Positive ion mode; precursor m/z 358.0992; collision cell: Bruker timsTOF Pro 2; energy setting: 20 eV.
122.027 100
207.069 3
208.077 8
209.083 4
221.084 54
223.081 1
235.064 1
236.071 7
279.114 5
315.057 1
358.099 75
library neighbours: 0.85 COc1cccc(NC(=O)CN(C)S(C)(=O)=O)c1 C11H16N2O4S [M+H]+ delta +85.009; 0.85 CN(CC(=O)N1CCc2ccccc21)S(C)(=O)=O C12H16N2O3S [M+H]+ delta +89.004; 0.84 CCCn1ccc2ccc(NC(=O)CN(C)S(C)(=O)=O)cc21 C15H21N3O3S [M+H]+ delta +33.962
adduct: [M+H]+
candidate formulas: C16H15F4N3S (-1.0 ppm), C15H20ClN3O3S (+1.5 ppm), C10H20N3O9P (-5.0 ppm), C16H10F3N7 (-8.6 ppm); 108 CHNOPSFCl formulas within 10 ppm
formula: C15H20ClN3O3S
fragments: 221.084 C12H14ClN2+, 209.083 C11H14ClN2+, 207.069 C11H12ClN2+, 122.027 C3H8NO2S+
smiles: CN(CC(=O)N1CCN(C2CC2)c2cc(Cl)ccc21)S(C)(=O)=O
